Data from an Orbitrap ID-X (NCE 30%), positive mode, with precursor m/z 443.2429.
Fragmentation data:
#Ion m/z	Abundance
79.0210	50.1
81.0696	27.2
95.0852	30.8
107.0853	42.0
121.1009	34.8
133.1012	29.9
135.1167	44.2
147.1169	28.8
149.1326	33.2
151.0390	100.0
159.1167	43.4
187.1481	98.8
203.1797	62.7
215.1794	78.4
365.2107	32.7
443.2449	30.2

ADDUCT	[M+H]+
PRECURSOR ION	C26H35O6+
FRAGMENTS	215.1794 C16H23+, 187.1481 C14H19+, 151.0390 C8H7O3+
FORMULA	C26H34O6
SMILES	OC1CCC2(C)C(CCC3C2CCC2(C)C(c4ccc(=O)oc4)C(OC(C)=O)C4OC342)C1
NAME	Cinobufagin
